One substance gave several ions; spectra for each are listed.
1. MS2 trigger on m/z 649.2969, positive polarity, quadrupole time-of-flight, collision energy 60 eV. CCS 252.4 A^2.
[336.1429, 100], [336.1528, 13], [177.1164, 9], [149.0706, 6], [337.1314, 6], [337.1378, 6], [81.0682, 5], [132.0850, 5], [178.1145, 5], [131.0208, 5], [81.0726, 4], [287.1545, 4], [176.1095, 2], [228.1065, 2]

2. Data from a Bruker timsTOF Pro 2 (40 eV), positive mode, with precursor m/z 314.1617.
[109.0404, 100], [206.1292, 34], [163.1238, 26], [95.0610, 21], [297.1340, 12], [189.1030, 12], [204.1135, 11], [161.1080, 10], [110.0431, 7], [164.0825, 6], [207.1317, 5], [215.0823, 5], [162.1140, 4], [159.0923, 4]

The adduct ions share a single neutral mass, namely 313.1538 from 649.2969 as [2M+Na]+, 313.1544 from 314.1617 as [M+H]+.
Q: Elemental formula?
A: C16H19N5O2
Q: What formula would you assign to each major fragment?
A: from the [M+H]+ precursor, 297.1340 C16H17N4O2+, 206.1292 C11H16N3O+, 189.1030 C11H13N2O+, 163.1238 C10H15N2+, 109.0404 C5H5N2O+
Q: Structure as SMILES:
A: Cc1c[nH]nc1C(=O)Nc1cc(C(N)=O)ccc1N1CCCC1
